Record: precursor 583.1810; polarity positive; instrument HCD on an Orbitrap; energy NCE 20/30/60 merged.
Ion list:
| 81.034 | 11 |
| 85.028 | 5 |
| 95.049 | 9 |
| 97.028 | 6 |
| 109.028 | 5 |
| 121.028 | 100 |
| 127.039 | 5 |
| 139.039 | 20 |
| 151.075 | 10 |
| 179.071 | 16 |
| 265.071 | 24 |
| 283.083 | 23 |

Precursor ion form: [M+H-H2O]+
Which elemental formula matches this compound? C30H32O13
Enter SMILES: CC12CC3(O)OC(O1)C1(COC(=O)c4ccccc4)C3CC21OC1OC(COC(=O)c2ccc(O)cc2)C(O)C(O)C1O
What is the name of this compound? mudanpioside C
